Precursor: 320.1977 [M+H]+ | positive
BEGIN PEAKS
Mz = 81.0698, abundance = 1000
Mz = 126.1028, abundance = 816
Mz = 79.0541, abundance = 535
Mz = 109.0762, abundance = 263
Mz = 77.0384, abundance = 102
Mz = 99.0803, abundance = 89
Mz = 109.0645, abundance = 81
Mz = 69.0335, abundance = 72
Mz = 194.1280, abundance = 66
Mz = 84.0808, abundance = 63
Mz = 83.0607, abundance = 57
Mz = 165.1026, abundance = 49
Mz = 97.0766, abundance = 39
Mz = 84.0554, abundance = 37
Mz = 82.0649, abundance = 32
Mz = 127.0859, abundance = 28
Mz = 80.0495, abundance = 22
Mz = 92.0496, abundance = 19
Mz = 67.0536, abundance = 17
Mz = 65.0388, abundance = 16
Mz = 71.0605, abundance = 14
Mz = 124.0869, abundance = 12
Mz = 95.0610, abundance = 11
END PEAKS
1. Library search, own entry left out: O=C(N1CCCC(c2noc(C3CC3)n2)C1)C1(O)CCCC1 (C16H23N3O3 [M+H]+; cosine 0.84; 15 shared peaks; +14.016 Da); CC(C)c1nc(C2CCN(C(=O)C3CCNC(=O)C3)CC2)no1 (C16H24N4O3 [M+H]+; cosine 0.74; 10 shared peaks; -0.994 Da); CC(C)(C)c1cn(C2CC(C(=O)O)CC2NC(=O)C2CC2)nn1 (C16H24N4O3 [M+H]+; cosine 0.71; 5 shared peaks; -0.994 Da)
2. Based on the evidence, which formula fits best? C17H25N3O3
3. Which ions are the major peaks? 194.1280 C10H16N3O+; 126.1028 C6H12N3+; 109.0762 C6H9N2+; 109.0645 C7H9O+; 99.0803 C6H11O+; 81.0698 C6H9+; 79.0541 C6H7+; 69.0335 C4H5O+
4. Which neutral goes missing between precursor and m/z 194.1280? C7H10O2
5. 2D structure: O=C(N1CCCC(c2noc(C3CC3)n2)C1)C1(O)CCCCC1
6. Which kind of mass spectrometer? Bruker timsTOF Pro 2
7. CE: 60 eV
8. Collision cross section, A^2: 174.3
